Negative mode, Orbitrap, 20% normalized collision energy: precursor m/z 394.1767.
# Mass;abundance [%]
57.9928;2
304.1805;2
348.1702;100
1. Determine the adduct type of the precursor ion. [M+HCOO]-
2. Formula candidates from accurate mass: C18H27ClF3N (+0.2 ppm), C21H23N3O2 (-1.5 ppm), C12H25FN7O2P (-1.8 ppm), C16H26F3N3S (-4.2 ppm); 19 CHNOPSFCl formulas within 5 ppm
3. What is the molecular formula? C21H23N3O2
4. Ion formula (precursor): C22H24N3O4-
5. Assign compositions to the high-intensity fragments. 348.1702 C21H22N3O2-
6. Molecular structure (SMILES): c1ccc2c(CCNCc3ccc(C=CC(=O)NO)cc3)c(C)[nH]c2c1
7. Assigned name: Panobinostat
